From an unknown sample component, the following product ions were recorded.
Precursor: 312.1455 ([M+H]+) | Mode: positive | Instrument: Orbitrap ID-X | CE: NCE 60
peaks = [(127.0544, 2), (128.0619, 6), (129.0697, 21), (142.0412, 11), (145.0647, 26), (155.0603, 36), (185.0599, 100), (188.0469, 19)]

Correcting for [M+H]+, the parent compound comes out at 312.1455 - 1.0073 = 311.1382 Da.
There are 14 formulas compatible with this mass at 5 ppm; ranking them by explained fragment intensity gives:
C16H17N5O2 0.0 ppm, 91%
C8H19ClFN9O -0.9 ppm, 70%
C10H23Cl2N7 -3.1 ppm, 66%
Result: C16H17N5O2 explains the most MS/MS signal at 0.0 ppm, RDBE 11.
How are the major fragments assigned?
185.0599 C12H9O2+, loss of C4H9N5
145.0647 C10H9O+, loss of C6H9N5O
142.0412 C10H6O+, loss of C6H12N5O
129.0697 C10H9+, loss of C6H9N5O2
128.0619 C10H8+, loss of C6H10N5O2
The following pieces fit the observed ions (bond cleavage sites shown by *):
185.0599 *C(=O)c1cc2ccccc2cc1OC
145.0647 *Oc1cc2ccccc2cc1*
142.0412 *Oc1cc2ccccc2cc1*
129.0697 *c1cc2ccccc2cc1*
Spectrum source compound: CCCn1nnc(NC(=O)c2cc3ccccc3cc2OC)n1, C16H17N5O2.
